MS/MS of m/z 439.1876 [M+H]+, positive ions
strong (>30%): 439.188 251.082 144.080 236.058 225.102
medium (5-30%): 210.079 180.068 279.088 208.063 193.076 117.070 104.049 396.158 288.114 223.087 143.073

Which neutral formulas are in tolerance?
C25H22N6O2 (-0.2 ppm), C24H32ClFO2S (+1.7 ppm), C16H28ClFN6O5 (+2.2 ppm); 98 CHNOPSFCl formulas within 5 ppm
What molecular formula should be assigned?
C25H22N6O2
Annotate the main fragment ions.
279.088 C15H11N4O2+, 144.080 C10H10N+, 143.073 C10H9N+
Output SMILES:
COc1ccccc1-n1nnc(C(=O)NCCc2c[nH]c3ccccc23)c1-c1ccccn1
MS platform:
Orbitrap ID-X
CE:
NCE 20/30/60 merged
